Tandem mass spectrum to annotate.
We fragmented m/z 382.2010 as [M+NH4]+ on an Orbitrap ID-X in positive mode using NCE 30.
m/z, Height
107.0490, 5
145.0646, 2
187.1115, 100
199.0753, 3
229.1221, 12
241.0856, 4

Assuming [M+NH4]+, what neutral mass results? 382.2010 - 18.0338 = 364.1672 Da.
Of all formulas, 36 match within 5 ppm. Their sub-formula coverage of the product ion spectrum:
C23H24O4 -0.8 ppm, 100%
C18H25ClN4O2 +1.6 ppm, 97%
C17H25N4O3P +2.1 ppm, 97%
C16H24N6O2S -2.7 ppm, 97%
Result: C23H24O4 (-0.8 ppm, RDBE 12). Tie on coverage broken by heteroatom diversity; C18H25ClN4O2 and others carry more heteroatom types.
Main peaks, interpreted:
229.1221 C15H17O2+, loss of C8H11NO2
199.0753 C13H11O2+, loss of C10H17NO2
187.1115 C13H15O+, loss of C10H13NO3
107.0490 C7H7O+, loss of C16H21NO3
Chemical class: Benzene and substituted derivatives / Diphenylmethanes
Final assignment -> cyclofenil, C23H24O4, CC(=O)Oc1ccc(C(=C2CCCCC2)c2ccc(OC(C)=O)cc2)cc1
Be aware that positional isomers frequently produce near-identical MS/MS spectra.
